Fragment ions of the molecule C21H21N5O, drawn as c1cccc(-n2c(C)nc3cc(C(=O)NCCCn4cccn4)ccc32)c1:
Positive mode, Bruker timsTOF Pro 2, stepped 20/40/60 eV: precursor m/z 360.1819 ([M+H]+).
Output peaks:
MZ=104.0501|INT=2
MZ=166.0656|INT=15
MZ=167.0734|INT=11
MZ=207.0925|INT=14 C14H11N2+
MZ=235.0883|INT=100 C15H11N2O+
MZ=292.1457|INT=5 C18H18N3O+
MZ=360.1825|INT=15 C21H22N5O+
